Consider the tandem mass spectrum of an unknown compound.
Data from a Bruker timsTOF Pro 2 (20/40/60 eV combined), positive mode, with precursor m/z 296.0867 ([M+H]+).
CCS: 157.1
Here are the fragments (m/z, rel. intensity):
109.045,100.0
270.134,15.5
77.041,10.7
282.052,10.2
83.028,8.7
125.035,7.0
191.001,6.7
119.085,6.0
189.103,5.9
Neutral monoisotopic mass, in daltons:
295.0791
Which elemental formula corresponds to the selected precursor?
C13H15FN3O2S+
What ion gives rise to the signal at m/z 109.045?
C7H6F+
What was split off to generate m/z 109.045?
C6H9N3O2S
Formula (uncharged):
C13H14FN3O2S
What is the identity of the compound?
N-[(2-fluorophenyl)methyl]-2-{[(3-methyl-1,2,4-oxadiazol-5-yl)methyl]sulfanyl}acetamide
SMILES:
Cc1noc(CSCC(=O)NCc2ccccc2F)n1
